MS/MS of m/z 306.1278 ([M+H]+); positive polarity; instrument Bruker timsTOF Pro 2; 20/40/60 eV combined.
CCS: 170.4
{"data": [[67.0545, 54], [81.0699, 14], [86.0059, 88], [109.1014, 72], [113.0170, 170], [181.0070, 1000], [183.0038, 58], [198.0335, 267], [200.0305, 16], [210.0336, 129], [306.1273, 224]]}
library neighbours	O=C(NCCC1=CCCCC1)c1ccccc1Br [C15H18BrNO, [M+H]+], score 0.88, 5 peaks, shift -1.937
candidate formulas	C8H19N9S2 (+0.1 ppm), C15H19N3O2S (+2.4 ppm), C7H18ClF2N7O2 (+8.7 ppm); 39 CHNOPSFCl formulas within 10 ppm
formula	C15H19N3O2S
precursor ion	C15H20N3O2S+
groups	amide, thioether, pyrimidine
smiles	O=C(NCCC1=CCCCC1)c1cnc2n(c1=O)CCS2
